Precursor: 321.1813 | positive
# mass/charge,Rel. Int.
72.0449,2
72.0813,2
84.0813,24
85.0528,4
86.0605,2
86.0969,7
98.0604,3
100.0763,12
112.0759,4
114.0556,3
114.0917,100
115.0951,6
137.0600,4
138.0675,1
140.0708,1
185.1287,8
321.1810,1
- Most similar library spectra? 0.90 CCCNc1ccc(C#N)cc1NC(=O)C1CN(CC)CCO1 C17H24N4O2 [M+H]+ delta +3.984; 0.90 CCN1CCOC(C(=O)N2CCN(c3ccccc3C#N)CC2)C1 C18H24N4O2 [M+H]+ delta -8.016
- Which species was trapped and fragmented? [M+H]+
- Candidate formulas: C10H24N8O2S (-0.8 ppm), C17H24N2O4 (+1.3 ppm), C10H21F5N6 (-2.4 ppm), C11H25N6O3P (+4.5 ppm), C13H20N8O2 (+9.7 ppm); 26 CHNOPSFCl formulas within 10 ppm
- Identify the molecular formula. C17H24N2O4
- Note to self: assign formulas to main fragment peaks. 114.0917 C6H12NO+; 100.0763 C5H10NO+; 84.0813 C5H10N+
- Is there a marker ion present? 100.0763 = methylene-morpholinium
- Compute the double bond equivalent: 7
- Propose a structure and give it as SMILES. C1c2cc(OC)ccc2OCCN1C(=O)C1CN(CC)CCO1
- Which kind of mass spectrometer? Bruker timsTOF Pro 2
- Collision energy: 40 eV
- Collision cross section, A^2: 176.9
